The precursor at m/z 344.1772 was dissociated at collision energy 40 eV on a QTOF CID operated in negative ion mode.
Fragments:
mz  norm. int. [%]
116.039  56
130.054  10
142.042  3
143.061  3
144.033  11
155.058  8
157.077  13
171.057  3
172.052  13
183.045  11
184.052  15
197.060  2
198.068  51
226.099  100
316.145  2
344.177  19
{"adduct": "[M-H]-", "formula": "C22H23N3O", "smiles": "Cc1ccccc1C1CC(N(C(=O)c2cnc3cc[nH]c3c2)C2CC2)C1", "name": "N-cyclopropyl-N-[3-(2-methylphenyl)cyclobutyl]-1H-pyrrolo[3,2-b]pyridine-6-carboxamide"}
